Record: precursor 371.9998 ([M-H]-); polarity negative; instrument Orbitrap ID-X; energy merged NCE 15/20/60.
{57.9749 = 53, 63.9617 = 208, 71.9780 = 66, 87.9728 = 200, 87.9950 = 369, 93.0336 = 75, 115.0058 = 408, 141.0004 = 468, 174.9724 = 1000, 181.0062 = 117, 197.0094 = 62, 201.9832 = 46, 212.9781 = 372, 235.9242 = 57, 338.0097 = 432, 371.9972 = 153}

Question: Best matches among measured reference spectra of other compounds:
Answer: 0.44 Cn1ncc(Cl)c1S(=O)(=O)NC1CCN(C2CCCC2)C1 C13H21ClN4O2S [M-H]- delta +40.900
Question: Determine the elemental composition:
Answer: C12H12ClN5O3S2
Question: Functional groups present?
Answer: amide; sulfonamide; benzene ring; pyrazole; aryl chloride
Question: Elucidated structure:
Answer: Cn1ncc(Cl)c1C(=O)NC(=S)NNS(=O)(=O)c1ccccc1
Question: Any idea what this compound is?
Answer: 4-chloro-1-methyl-N-{[2-(phenylsulfonyl)hydrazino]carbothioyl}-1H-pyrazole-5-carboxamide
